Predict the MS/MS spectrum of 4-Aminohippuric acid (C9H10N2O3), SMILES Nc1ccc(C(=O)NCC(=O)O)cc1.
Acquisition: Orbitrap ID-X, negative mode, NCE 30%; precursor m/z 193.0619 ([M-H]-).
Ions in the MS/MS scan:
ion 92.0499: 100
ion 149.0712: 57
ion 193.0608: 13
ion 147.0553: 5
